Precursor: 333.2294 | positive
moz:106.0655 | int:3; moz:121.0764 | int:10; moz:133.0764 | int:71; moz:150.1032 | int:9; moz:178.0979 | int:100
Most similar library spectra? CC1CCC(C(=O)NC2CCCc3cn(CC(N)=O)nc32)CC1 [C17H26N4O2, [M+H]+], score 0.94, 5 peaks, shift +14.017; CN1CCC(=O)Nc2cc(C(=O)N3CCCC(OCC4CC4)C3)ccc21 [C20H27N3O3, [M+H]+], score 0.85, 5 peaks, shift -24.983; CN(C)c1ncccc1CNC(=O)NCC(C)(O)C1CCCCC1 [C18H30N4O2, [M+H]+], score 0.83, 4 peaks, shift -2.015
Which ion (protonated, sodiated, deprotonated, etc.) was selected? [M+H]+
What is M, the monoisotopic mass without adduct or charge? 332.2212
Composition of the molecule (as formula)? C18H28N4O2
What's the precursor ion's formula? C18H29N4O2+
Molecular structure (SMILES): CC(C)CC1(C(=O)NC2CCCc3cn(CC(N)=O)nc32)CCC1
Instrument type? Bruker timsTOF Pro 2
Which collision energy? 40 eV
Collision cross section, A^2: 181.8
